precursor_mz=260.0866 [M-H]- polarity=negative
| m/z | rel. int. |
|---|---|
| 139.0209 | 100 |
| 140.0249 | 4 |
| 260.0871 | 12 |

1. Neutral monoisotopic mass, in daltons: 261.0936
2. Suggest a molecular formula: C13H15N3OS
3. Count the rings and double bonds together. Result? 8
4. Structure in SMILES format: COc1ccc(CSc2nnc(C3CC3)[nH]2)cc1
5. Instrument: Bruker timsTOF Pro 2
6. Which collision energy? 20 eV
7. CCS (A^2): 166.5
